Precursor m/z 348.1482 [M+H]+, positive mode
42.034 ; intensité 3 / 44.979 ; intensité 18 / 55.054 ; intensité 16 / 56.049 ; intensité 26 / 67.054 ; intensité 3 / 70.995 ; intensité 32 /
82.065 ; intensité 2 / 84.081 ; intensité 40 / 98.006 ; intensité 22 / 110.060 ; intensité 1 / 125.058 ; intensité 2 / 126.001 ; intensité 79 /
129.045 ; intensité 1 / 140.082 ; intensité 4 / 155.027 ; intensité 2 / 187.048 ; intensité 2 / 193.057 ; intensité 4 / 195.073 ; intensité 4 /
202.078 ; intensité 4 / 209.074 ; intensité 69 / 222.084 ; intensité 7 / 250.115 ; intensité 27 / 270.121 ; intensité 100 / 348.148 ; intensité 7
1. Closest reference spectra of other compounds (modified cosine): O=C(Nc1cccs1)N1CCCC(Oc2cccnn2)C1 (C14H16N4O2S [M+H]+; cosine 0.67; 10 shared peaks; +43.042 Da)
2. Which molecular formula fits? C16H21N5O2S
3. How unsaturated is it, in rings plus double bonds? 9
4. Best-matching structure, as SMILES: Cc1ncsc1C(=O)N1CCCC(Oc2nccnc2N(C)C)C1
5. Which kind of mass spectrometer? Orbitrap ID-X, MSn scans merged into one pseudo-MS2
6. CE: merged NCE 20/30/40/60
